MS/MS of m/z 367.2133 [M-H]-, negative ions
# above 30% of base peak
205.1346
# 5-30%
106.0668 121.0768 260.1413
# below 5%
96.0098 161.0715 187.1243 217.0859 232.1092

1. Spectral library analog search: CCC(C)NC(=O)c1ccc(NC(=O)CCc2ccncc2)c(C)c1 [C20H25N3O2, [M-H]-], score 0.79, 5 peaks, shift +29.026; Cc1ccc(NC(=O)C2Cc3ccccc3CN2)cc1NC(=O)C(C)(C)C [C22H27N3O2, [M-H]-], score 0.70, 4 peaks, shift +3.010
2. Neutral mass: 368.2212
3. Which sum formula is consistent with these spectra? C21H28N4O2
4. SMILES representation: CCCN(CC(=O)Nc1ccccc1C)C(=O)Cn1cnc2c1CCCC2
5. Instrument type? Bruker timsTOF Pro 2
6. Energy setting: 40 eV
7. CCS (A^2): 196.3
